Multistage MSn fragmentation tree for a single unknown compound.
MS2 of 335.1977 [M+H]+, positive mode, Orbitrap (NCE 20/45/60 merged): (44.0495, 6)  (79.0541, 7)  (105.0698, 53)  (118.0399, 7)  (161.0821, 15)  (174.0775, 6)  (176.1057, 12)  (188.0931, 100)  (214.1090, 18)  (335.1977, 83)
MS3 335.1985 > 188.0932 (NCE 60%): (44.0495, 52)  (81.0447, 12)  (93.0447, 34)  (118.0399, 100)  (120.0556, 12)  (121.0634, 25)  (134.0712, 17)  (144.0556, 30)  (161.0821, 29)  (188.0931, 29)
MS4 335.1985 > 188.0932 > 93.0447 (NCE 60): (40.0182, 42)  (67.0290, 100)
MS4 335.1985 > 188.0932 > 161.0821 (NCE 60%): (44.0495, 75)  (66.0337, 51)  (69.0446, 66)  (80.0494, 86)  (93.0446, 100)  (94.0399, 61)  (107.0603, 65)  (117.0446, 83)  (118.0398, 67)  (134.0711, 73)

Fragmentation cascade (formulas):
C19H23N6+ -(C10H13N)-> C9H10N5+ -(CHN)-> C8H9N4+
1. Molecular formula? C19H22N6
2. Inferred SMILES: C1CN(c2cc(-n3ccnc3)ncn2)CCN1CCc1ccccc1
